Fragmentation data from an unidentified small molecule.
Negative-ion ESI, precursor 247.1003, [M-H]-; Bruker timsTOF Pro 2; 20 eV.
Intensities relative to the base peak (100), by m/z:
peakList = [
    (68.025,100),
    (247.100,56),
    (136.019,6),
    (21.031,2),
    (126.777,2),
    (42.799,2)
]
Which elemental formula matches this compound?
C12H13FN4O
Output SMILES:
CC(CC(=O)Nc1ccc(F)cc1)n1cncn1
Annotated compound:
N-(4-fluorophenyl)-3-(1H-1,2,4-triazol-1-yl)butanamide
